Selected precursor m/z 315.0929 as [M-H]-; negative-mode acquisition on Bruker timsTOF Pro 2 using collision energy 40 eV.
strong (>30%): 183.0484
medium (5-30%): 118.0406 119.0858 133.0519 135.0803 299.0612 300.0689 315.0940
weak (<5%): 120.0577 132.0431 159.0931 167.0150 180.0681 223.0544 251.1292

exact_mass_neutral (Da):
316.0994
Give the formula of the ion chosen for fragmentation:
C15H15N4O2S-
Label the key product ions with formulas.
299.0612 C14H11N4O2S-, 183.0484 C9H11O2S-, 119.0858 C9H11-
Which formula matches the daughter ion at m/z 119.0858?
C9H11-
Precursor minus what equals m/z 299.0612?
CH4
Suggest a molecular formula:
C15H16N4O2S
How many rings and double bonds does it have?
10
Q: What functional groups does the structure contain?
aniline nitrogen, sulfonamide, benzene ring, pyridine
Resolved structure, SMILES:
CC(C)c1cccc(S(=O)(=O)Nc2nc3ccccn3n2)c1
